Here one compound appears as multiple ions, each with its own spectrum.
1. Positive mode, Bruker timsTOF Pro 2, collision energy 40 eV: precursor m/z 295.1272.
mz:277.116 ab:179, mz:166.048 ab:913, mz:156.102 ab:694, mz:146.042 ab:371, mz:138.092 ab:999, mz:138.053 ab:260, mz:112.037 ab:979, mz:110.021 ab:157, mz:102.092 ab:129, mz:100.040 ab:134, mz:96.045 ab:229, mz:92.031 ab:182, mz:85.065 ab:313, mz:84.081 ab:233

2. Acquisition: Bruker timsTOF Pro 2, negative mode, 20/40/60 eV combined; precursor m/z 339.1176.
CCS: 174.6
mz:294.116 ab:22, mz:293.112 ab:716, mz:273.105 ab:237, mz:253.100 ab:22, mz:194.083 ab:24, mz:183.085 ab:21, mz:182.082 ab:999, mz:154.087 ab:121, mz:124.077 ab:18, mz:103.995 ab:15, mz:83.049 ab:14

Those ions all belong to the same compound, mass 294.1199 from 295.1272 as [M+H]+, 294.1194 from 339.1176 as [M+HCOO]-.
formula: C12H17F3N2O3
fragments: from the [M+H]+ precursor, 166.048 C6H7F3NO+; 156.102 C8H14NO2+; 146.042 C6H6F2NO+; 138.092 C8H12NO+; 112.037 C3H5F3N+
smiles: O=C(NC1CCCOC1)C1CC(=O)N(CC(F)(F)F)C1
